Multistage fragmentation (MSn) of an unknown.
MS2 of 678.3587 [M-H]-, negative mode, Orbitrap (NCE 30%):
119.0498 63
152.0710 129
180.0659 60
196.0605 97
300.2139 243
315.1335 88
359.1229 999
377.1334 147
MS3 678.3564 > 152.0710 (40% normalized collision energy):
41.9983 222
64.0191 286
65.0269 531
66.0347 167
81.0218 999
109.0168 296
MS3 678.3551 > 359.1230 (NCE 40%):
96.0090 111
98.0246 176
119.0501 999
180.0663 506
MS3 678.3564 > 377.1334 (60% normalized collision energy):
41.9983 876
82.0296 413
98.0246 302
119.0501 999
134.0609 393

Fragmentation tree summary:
C30H48N9O9- -(C22H38N8O7)-> C8H10NO2-
- Write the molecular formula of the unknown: C30H49N9O9
- Suggested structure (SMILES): CC(C)C(NC(=O)C(CC(=O)O)NC(=O)C(CCCCN)NC(=O)C(N)CCCN=C(N)N)C(=O)NC(Cc1ccc(O)cc1)C(=O)O
- Structure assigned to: Thymopentin
